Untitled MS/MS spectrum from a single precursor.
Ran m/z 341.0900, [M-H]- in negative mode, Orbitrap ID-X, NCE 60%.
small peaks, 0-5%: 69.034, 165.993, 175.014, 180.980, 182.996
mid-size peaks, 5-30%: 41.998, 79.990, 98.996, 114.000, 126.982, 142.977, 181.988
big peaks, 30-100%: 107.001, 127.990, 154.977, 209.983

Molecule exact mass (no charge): 342.0982. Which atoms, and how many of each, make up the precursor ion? C15H18ClN2O5-. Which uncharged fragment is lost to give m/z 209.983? C7H15O2. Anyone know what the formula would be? C15H19ClN2O5. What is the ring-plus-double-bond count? 7. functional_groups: ester, amide, pyridine, aryl chloride. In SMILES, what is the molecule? c1c(C(=O)NCC(=O)OCC)cnc(OC2CCOCC2)c1Cl.
